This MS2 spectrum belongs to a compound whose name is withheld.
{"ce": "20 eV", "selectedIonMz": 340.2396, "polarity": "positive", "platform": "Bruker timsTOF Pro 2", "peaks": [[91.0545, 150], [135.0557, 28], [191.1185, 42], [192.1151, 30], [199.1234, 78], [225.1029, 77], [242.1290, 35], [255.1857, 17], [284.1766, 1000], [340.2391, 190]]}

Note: [M+H]+ assumed; M = 340.2396 - 1.0073 = 339.2323 Da.
With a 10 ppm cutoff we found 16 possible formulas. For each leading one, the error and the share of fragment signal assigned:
C18H30FN3O2 +0.3 ppm, 17%
C13H31ClFN7 +2.9 ppm, 81%
C21H29N3O +3.7 ppm, 98%
C11H27F2N9O +4.9 ppm, 83%
C13H33N5O3S +5.6 ppm, 77%
The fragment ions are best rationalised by C21H29N3O (delta +3.7 ppm, RDBE 9).
So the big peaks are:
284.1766 C17H22N3O+, loss of butene (C4H8)
242.1290 C14H16N3O+, loss of C7H14
225.1029 C14H13N2O+, loss of C7H17N
192.1151 C10H14N3O+, loss of C11H16
191.1185 C11H15N2O+, loss of C10H15N
91.0545 C7H7+, loss of C14H23N3O; benzyl/tropylium
Cleaved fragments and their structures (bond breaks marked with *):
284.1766 *n1nc(C(=O)N(Cc2ccccc2)C(C)C)cc1C1CC1
242.1290 *c1cc(C(=O)N(Cc2ccccc2)C(C)C)nn1*
192.1151 *N(C(=O)c1cc(C2CC2)n(*)n1)C(C)C
191.1185 *C(=O)c1cc(C2CC2)n(C(C)(C)C)n1
Final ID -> C(c1ccccc1)N(C(=O)c1cc(C2CC2)n(C(C)(C)C)n1)C(C)C | C21H29N3O
